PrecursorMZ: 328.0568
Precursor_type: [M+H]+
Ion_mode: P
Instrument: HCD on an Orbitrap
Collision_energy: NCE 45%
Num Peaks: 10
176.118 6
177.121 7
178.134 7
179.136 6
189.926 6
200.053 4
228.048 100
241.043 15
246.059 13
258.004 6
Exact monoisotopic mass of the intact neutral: 327.0500. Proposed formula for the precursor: C16H14N3OS2+. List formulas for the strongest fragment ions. 258.004 C13H8NOS2+; 241.043 C13H9N2OS+. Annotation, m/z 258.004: C13H8NOS2+. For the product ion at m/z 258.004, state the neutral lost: C3H6N2. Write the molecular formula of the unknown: C16H13N3OS2. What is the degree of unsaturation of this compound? 12. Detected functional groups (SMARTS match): thioether; benzene ring; thiophene; pyrimidine. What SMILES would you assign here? CC1=Nn2c(nc3cc(-c4ccc(C)cc4)sc3c2=O)SC1.
